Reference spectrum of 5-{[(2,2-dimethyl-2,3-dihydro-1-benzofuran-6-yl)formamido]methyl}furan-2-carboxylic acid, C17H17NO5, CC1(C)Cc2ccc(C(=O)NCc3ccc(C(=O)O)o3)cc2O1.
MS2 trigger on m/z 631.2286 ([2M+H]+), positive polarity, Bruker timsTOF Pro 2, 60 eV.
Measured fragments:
mass	RA	Ion
175.0762	100	C11H11O2+
125.0241	62	C6H5O3+
298.1093	29	C17H16NO4+
316.1201	5	C17H18NO5+
97.0271	4	C5H5O2+
79.0174	3	C5H3O+
174.0919	3	C11H12NO+
